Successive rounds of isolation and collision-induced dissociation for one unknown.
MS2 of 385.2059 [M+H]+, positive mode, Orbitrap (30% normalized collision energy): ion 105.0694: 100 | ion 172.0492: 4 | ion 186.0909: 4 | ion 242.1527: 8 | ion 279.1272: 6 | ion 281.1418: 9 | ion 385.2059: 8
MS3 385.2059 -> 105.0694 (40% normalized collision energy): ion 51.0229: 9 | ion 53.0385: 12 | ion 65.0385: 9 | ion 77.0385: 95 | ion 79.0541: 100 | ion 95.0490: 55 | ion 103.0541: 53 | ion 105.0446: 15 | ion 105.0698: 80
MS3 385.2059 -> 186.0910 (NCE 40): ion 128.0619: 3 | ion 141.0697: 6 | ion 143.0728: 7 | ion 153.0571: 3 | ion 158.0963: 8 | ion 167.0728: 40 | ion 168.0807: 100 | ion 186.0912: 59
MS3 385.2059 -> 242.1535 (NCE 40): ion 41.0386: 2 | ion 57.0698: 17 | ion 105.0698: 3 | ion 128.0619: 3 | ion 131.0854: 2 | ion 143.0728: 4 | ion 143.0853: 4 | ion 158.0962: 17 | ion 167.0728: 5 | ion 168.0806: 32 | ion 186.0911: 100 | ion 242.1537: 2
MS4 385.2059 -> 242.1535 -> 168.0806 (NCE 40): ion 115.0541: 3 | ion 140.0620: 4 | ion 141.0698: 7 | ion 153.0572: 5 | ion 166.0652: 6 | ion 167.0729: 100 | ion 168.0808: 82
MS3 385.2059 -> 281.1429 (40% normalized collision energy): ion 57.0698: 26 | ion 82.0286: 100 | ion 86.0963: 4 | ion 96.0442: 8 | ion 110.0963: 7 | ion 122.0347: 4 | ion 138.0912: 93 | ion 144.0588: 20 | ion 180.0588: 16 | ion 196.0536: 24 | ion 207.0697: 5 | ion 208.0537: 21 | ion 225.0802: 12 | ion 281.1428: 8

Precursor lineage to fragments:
C21H29N4OS+ -(C13H20N4OS)-> C8H9+
C21H29N4OS+ -(C8H8)-> C13H21N4OS+
1. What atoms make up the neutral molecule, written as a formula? C21H28N4OS
2. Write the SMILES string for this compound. Cc1ccc(CN(Cc2cc(=O)n3nc(C(C)C)sc3n2)CC(C)C)cc1
